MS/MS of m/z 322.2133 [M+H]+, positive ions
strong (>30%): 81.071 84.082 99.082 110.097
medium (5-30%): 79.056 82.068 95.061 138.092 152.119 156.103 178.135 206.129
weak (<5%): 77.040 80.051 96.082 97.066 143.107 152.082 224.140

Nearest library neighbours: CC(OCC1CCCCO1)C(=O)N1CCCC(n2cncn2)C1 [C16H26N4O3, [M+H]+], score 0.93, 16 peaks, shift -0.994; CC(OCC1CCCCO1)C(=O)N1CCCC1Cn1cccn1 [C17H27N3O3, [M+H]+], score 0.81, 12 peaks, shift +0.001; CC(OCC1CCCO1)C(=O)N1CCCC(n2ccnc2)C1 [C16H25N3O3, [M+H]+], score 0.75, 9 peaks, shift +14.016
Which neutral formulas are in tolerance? C10H27N9OS (+0.3 ppm), C17H27N3O3 (+2.4 ppm), C15H32NO4P (-2.7 ppm), C17H30ClF2N (+7.9 ppm), C14H31N3O3S (-8.1 ppm); 14 CHNOPSFCl formulas within 10 ppm
What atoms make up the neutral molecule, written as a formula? C17H27N3O3
Please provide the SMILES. CC(OCC1CCCCO1)C(=O)N1CCCC(n2cccn2)C1
Which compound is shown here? 2-[(oxan-2-yl)methoxy]-1-[3-(1H-pyrazol-1-yl)piperidin-1-yl]propan-1-one
Instrument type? Bruker timsTOF Pro 2
Energy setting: 40 eV
Collision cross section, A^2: 173.8
